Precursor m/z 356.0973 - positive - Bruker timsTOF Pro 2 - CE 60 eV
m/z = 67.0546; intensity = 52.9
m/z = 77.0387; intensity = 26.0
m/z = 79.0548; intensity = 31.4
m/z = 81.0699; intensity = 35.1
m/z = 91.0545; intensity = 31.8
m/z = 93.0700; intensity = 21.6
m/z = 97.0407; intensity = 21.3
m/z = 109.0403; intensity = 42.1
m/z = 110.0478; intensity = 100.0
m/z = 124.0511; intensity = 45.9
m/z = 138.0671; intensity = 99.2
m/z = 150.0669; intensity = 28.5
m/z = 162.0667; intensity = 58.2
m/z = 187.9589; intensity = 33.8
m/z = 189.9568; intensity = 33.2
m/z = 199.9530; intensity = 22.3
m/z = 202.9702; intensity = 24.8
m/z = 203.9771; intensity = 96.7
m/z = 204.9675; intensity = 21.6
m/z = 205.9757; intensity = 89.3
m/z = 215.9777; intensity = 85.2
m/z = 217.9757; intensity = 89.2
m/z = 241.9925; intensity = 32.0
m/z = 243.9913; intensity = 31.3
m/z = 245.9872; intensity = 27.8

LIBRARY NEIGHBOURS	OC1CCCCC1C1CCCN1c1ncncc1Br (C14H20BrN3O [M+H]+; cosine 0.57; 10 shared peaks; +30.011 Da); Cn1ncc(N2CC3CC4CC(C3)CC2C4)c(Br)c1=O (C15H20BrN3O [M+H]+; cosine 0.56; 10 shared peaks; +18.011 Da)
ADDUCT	[M+H]+
FORMULA	C15H22BrN3O2
SMILES	Cn1ncc(N2CC(O)CC2C2CCCCC2)c(Br)c1=O
NAME	4-bromo-5-(2-cyclohexyl-4-hydroxypyrrolidin-1-yl)-2-methyl-2,3-dihydropyridazin-3-one
